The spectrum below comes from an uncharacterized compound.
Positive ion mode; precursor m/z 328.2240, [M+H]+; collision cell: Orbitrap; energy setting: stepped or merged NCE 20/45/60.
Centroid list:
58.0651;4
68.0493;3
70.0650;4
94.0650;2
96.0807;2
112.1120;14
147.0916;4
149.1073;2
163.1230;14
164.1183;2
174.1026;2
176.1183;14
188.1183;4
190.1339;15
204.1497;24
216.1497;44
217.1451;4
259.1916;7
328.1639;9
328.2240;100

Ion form [M+H]+; neutral M computed as 328.2240 - 1.0073 = 327.2167.
7 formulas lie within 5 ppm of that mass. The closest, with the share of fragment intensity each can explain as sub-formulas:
C17H25N7 -1.3 ppm, 100%
C16H29N3O4 +2.8 ppm, 29%
C14H26FN7O -4.8 ppm, 67%
Result: C17H25N7 explains the most MS/MS signal at -1.3 ppm, RDBE 9.
Going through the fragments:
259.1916 C15H23N4+, loss of C2H3N3
217.1451 C12H17N4+, loss of C5H9N3
216.1497 C13H18N3+, loss of C4H8N4
204.1497 C12H18N3+, loss of C5H8N4
190.1339 C11H16N3+, loss of C6H10N4
188.1183 C11H14N3+, loss of C6H12N4
176.1183 C10H14N3+, loss of C7H12N4
147.0916 C9H11N2+, loss of C8H15N5
70.0650 C4H8N+, loss of C13H18N6
Record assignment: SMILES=Cc1nc(C2CC2)nc(N2CCN(CCn3ccnn3)CC2)c1C; formula=C17H25N7
